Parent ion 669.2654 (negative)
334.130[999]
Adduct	[2M-H]-
Formula	C17H21NO6
Fragments	334.130 C17H20NO6-
Instrument	Bruker timsTOF Pro 2
Collision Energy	20 eV
Ccs	249.1
